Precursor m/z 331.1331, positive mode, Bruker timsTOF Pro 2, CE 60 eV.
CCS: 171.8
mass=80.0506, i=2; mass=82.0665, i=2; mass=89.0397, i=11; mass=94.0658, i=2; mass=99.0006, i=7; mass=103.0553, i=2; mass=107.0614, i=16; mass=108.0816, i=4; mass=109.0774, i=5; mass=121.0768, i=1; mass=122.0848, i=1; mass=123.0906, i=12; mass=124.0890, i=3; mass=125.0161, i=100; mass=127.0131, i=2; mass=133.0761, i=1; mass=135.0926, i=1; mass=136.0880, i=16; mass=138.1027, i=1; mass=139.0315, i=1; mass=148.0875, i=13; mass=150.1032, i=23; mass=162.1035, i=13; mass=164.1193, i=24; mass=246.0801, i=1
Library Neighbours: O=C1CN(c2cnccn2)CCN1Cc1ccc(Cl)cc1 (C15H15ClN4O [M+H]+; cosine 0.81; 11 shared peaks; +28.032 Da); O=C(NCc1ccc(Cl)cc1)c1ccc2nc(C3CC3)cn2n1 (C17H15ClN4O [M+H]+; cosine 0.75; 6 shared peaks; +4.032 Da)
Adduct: [M+H]+
Candidate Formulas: C14H28ClFOS2 (+1.2 ppm), C17H19ClN4O (+3.3 ppm), C11H24Cl2N4O3 (+9.9 ppm); 63 CHNOPSFCl formulas within 10 ppm
Formula: C17H19ClN4O
Precursor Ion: C17H20ClN4O+
Fragments: 150.1032 C8H12N3+; 148.0875 C8H10N3+; 125.0161 C7H6Cl+; 109.0774 C6H9N2+; 89.0397 C7H5+
Smiles: Cc1cc(C)nc(N2CCN(Cc3cccc(Cl)c3)C(=O)C2)n1
Name: 1-[(3-chlorophenyl)methyl]-4-(4,6-dimethylpyrimidin-2-yl)piperazin-2-one
